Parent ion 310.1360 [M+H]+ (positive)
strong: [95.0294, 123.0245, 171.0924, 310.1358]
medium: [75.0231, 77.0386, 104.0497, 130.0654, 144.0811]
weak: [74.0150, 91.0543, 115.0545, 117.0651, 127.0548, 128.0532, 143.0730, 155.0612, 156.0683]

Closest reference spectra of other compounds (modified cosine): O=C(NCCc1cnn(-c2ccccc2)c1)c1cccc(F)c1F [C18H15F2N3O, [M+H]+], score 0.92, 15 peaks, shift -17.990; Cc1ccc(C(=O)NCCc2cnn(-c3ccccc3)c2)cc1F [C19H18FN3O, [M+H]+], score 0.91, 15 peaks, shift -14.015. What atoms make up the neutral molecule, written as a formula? C18H16FN3O. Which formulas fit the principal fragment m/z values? 123.0245 C7H4FO+; 95.0294 C6H4F+; 77.0386 C6H5+. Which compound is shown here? 3-fluoro-N-[2-(1-phenyl-1H-pyrazol-4-yl)ethyl]benzamide. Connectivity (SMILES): c1ccccc1-n1cc(CCNC(=O)c2cccc(F)c2)cn1. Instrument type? Bruker timsTOF Pro 2. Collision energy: stepped 20/40/60 eV. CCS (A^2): 172.7.
